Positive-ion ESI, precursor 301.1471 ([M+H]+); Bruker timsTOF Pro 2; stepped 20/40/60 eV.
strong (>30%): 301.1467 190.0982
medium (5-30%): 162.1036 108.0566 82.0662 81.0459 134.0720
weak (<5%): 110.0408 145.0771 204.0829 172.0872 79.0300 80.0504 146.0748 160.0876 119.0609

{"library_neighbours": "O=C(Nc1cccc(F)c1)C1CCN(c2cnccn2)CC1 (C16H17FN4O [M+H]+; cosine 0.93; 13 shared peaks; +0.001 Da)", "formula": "C16H17FN4O", "name": "N-(2-fluorophenyl)-1-(pyrazin-2-yl)piperidine-4-carboxamide", "smiles": "O=C(Nc1ccccc1F)C1CCN(c2cnccn2)CC1"}
